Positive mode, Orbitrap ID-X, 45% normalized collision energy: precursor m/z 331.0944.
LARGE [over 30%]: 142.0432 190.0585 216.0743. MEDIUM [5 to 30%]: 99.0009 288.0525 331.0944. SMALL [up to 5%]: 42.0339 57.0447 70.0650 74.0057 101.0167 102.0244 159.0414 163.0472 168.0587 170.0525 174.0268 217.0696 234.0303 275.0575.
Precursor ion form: [M+H]+. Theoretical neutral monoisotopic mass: 330.0875. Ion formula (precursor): C12H14F3N6S+. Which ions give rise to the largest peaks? 288.0525 C10H9F3N5S+; 216.0743 C9H9F3N3+; 190.0585 C7H7F3N3+; 142.0432 C5H8N3S+; 99.0009 C3H3N2S+. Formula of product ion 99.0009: C3H3N2S+. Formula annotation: C12H13F3N6S. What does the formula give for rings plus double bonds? 8. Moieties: piperazine; pyrimidine; trifluoromethyl. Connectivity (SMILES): Cc1nnc(N2CCN(c3nccc(C(F)(F)F)n3)CC2)s1.
